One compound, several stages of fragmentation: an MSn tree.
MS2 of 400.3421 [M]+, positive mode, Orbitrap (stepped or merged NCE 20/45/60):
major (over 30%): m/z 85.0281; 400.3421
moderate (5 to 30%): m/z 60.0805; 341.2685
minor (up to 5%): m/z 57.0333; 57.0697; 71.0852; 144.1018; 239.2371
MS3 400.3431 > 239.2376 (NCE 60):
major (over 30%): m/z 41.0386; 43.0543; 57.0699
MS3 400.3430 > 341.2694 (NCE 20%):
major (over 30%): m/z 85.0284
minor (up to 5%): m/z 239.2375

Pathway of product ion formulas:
C23H46NO4+ -(C7H15NO3)-> C16H31O+
C23H46NO4+ -(C3H9N)-> C20H37O4+
{"formula": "C23H46NO4+", "class": "Fatty acid esters", "np_class": "Fatty acids; Fatty esters", "name": "Palmitoylcarnitine", "smiles": "CCCCCCCCCCCCCCCC(=O)OC(CC(=O)O)C[N+](C)(C)C"}
